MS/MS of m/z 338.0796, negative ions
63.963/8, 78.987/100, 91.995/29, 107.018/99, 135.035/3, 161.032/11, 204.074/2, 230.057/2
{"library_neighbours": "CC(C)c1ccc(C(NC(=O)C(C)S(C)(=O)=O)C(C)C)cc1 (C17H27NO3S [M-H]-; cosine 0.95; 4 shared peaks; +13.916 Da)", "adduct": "[M-H]-", "neutral_mass": "339.0864", "candidate_formulas": "C14H20ClF2NO2S (-0.8 ppm), C12H16F3N3O3S (+1.3 ppm), C10H19ClN5O4P (+1.6 ppm), C15H18FN3OS2 (-1.9 ppm), C11H14N7O4P (+7.0 ppm); 85 CHNOPSFCl formulas within 10 ppm", "formula": "C12H16F3N3O3S", "smiles": "CC(C(=O)NCCNc1ccc(C(F)(F)F)cn1)S(C)(=O)=O", "instrument": "Bruker timsTOF Pro 2", "collision_energy": "40 eV", "ccs": "172.9"}
